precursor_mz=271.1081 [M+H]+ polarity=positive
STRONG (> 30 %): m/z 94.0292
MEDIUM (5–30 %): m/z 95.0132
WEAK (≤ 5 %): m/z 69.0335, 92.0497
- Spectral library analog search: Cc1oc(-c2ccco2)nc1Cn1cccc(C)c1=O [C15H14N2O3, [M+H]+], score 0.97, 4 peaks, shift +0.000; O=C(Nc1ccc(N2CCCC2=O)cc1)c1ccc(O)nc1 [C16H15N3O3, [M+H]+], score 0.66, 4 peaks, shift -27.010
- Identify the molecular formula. C15H14N2O3
- Identify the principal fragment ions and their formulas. 94.0292 C5H4NO+; 92.0497 C6H6N+; 69.0335 C4H5O+
- Proper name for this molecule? 1-{[2-(furan-2-yl)-5-methyl-1,3-oxazol-4-yl]methyl}-4-methyl-1,2-dihydropyridin-2-one
- Enter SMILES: Cc1ccn(Cc2nc(-c3ccco3)oc2C)c(=O)c1
- Instrument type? Bruker timsTOF Pro 2
- Collision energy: 60 eV
- Collision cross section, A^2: 159.9
